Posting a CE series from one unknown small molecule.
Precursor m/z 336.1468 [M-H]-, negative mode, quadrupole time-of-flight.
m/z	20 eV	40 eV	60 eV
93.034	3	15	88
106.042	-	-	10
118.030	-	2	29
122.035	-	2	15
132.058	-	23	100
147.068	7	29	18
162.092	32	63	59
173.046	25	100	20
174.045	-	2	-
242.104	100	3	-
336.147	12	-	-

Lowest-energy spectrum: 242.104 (C12H12N5O-) on top. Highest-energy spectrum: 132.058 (C7H6N3-) on top.
FORMULA	C18H19N5O2
SMILES	Cc1nc2ccc(NC(=O)N3CCCC3c3ccc(O)cc3)cn2n1
